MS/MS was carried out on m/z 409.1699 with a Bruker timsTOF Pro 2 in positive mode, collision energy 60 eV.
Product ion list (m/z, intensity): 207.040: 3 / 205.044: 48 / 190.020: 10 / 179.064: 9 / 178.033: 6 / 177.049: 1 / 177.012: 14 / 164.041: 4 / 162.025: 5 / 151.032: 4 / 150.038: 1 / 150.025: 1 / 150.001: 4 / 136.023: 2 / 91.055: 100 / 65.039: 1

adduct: [M+H]+
formula: C22H24N4O2S
smiles: CCc1ccc2nc(NC(=O)NCC3CC(=O)N(Cc4ccccc4)C3)sc2c1
